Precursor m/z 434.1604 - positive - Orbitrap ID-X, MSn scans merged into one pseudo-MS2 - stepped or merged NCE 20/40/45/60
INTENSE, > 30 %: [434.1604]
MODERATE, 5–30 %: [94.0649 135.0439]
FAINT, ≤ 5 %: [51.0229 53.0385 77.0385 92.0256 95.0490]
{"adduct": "[M+Na]+", "formula": "C20H29NO6S", "smiles": "COC(=O)C1CCN(S(=O)(=O)CCCOc2cccc3c2OC(C)(C)C3)CC1"}
